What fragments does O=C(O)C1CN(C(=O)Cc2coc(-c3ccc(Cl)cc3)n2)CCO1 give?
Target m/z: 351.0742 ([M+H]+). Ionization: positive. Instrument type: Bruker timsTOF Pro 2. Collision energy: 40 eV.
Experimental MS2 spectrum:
137.0157 <100%>
164.0265 <48%> (C9H7ClN+)
86.0608 <46%> (C4H8NO+)
192.0220 <34%> (C10H7ClNO+)
132.0659 <21%> (C5H10NO3+)
220.0169 <19%> (C11H7ClNO2+)
138.9952 <19%>
130.0494 <5%> (C5H8NO3+)
